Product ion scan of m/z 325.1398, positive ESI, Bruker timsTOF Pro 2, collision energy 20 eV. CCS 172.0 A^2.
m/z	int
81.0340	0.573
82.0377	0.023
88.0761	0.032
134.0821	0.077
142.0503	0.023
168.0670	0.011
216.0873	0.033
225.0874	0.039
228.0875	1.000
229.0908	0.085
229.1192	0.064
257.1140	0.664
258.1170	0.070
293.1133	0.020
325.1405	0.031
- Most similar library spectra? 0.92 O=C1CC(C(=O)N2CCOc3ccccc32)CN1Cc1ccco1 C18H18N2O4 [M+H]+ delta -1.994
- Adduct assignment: [M+H]+
- Exact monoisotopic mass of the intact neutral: 324.1321
- Empirical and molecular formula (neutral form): C15H20N2O6
- Any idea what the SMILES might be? C(=O)(O)CN(CCOC)C(=O)C1CC(=O)N(Cc2ccco2)C1
